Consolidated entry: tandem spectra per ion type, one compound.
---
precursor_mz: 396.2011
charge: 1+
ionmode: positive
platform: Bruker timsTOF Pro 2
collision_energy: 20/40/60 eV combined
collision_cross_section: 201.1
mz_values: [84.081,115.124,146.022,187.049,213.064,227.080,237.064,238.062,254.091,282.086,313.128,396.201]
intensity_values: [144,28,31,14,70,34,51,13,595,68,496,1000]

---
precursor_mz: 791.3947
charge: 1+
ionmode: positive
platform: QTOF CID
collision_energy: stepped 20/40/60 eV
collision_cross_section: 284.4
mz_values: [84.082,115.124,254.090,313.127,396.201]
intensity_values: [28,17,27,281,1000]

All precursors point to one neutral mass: 395.1938 from 396.2011 as [M+H]+, 395.1937 from 791.3947 as [2M+H]+.
- Formula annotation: C19H24F3N5O
- Annotate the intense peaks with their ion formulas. from the [M+H]+ precursor, 313.128 C14H16F3N4O+; 282.086 C13H11F3N3O+; 254.091 C12H11F3N3+; 237.064 C12H8F3N2+; 84.081 C5H10N+
- Give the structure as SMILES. Cc1nn(-c2ccc(C(F)(F)F)cn2)c(C)c1CC(=O)N(C)C1CCNCC1
